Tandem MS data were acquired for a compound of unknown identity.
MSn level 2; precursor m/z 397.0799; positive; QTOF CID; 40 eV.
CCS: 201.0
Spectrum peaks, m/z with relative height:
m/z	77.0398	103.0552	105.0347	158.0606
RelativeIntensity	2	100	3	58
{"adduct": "[M+H]+", "formula": "C19H16N4O2S2", "smiles": "COc1cccc(Nc2nnc(SCc3ncc(-c4ccccc4)o3)s2)c1"}
